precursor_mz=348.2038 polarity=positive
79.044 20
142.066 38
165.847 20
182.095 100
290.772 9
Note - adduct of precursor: [M+Na]+
Possible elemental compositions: C20H27N3O (-2.6 ppm), C17H28FN3O2 (-6.1 ppm), C18H32NO2P (-7.6 ppm), C10H28FN9S (-8.2 ppm); 15 CHNOPSFCl formulas within 10 ppm
Neutral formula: C20H27N3O
Key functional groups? amide, benzene ring, pyrazole
Identify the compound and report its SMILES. CCCc1cc(C(=O)N(CCC)C2CCc3ccccc3C2)[nH]n1
Instrument: Bruker timsTOF Pro 2
Energy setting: 60 eV
Collision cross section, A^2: 192.3
